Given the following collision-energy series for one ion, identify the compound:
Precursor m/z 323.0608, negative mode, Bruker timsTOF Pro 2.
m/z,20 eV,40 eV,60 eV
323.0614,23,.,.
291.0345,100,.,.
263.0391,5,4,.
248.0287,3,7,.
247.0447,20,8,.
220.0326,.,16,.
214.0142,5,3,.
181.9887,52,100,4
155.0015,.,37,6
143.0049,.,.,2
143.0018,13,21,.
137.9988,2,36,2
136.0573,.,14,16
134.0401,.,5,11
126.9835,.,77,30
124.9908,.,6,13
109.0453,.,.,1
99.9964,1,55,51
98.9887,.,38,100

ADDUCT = [M-H]-
FORMULA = C15H14ClFN2O3
SMILES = COC(=O)C(Cc1ccc(F)cc1)NC(=O)c1cc(Cl)c[nH]1
NAME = methyl 2-[(4-chloro-1H-pyrrol-2-yl)formamido]-3-(4-fluorophenyl)propanoate
